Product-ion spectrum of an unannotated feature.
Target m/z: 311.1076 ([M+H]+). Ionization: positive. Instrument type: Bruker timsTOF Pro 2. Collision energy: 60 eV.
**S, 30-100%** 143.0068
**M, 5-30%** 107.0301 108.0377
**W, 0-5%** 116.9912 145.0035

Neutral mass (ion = [M+H]+): 311.1076 - 1.0073 = 310.1003 Da.
53 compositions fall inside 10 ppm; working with C14H16ClFN4O (+2.1 ppm; RDBE 8).
Key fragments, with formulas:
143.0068 C7H5ClF+, loss of C7H12N4O
108.0377 C7H5F+, loss of C7H12ClN4O
107.0301 C7H4F+, loss of C7H13ClN4O
Which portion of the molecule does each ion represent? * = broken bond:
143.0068 *Cc1ccc(F)cc1Cl
108.0377 *Cc1ccc(F)cc1*
107.0301 *Cc1ccc(F)cc1*
We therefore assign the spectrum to COC1CC(c2ncn[nH]2)N(Cc2ccc(F)cc2Cl)C1, a compound of formula C14H16ClFN4O.
